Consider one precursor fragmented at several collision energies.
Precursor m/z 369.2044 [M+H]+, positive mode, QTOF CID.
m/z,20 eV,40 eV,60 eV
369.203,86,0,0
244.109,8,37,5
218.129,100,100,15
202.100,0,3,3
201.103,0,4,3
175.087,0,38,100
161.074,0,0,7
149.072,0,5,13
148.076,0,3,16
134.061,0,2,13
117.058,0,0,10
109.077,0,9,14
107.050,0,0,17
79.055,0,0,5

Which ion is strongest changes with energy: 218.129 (C12H16N3O+) at the low end, 175.087 (C10H11N2O+) at the high end.
{"formula": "C19H24N6O2", "smiles": "Cc1ccc2oc(N3CCN(C(=O)NCCc4cnn(C)c4)CC3)nc2c1"}
